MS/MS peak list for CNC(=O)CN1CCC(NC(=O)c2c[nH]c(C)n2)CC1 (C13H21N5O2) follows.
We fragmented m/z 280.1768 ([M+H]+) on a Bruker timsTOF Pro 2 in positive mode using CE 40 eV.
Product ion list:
strong [over 30%] at m/z 96.081 [C6H10N+]	109.040 [C5H5N2O+]	178.098 [C9H12N3O+].
medium [5 to 30%] at m/z 84.081 [C5H10N+]	101.072 [C4H9N2O+]	108.056 [C5H6N3+]	124.076 [C7H10NO+]	155.119 [C8H15N2O+].
CCS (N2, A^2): 168.9
